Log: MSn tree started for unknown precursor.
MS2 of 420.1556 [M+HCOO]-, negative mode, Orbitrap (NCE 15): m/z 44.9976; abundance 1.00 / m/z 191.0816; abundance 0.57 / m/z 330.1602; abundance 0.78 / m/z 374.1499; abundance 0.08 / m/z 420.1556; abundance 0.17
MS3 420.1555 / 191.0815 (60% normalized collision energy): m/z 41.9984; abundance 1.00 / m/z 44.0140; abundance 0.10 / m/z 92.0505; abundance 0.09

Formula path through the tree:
C23H22N3O5-, minus C13H11NO3 gives C10H11N2O2-
Q: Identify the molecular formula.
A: C22H21N3O3
Q: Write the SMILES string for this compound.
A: O=C(NCc1cccc2ccccc12)NCC1CN(c2ccccc2)C(=O)O1
